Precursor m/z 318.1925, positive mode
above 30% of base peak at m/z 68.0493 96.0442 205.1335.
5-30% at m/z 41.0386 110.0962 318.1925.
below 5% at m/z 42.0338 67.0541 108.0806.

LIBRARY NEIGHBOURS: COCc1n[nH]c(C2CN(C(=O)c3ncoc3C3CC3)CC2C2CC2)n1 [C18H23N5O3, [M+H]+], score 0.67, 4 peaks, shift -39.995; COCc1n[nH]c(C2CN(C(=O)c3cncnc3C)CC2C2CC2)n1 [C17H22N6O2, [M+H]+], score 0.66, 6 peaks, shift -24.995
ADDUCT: [M+H]+
CANDIDATE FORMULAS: C16H23N5O2 (+0.2 ppm), C8H25ClFN9O (-0.8 ppm), C13H27ClF3N3 (+2.1 ppm), C11H23F4N5O (+4.3 ppm), C15H27NO6 (+4.4 ppm); 9 CHNOPSFCl formulas within 5 ppm
FORMULA: C16H23N5O2
FRAGMENTS: 205.1335 C12H17N2O+; 110.0962 C7H12N+; 96.0442 C5H6NO+; 68.0493 C4H6N+; 41.0386 C3H5+
SMILES: COCc1cn(C2CC3CCC(C2)N3Cc2coc(C)n2)nn1
INSTRUMENT: Orbitrap ID-X, MSn scans merged into one pseudo-MS2
COLLISION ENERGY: merged NCE 20/30/40/60
